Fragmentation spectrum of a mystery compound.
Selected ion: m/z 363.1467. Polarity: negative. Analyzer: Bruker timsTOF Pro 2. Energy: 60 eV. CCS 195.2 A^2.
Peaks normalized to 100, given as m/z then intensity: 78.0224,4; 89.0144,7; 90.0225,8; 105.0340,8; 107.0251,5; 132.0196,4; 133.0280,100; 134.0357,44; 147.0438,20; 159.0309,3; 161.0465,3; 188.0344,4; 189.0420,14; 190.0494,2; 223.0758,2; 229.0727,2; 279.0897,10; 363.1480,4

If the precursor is [M-H]-, then M = 363.1467 + 1.0073 = 364.1540 Da.
Got 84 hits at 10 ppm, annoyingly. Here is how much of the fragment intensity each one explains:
C13H20N10OS -0.7 ppm, 100%
C20H20N4O3 +1.2 ppm, 100%
C17H21FN4O4 -1.9 ppm, 100%
C18H25N2O4P -3.3 ppm, 100%
C15H21ClN8O +3.5 ppm, 100%
Equal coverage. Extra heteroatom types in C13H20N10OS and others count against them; C20H20N4O3 stands (+1.2 ppm, RDBE 13).
Here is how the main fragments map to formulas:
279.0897 C15H11N4O2-, loss of C5H8O
189.0420 C8H5N4O2-, loss of C12H14O
134.0357 C6H4N3O-, loss of C14H15NO2
133.0280 C8H5O2-, loss of C12H14N4O
132.0196 C6H2N3O-, loss of C14H17NO2
105.0340 C7H5O-, loss of C13H14N4O2
Answer: C20H20N4O3, N1(C(=O)c2ccc3[nH]c(=O)[nH]c3n2)CC(c2ccccc2)C2COCCC21
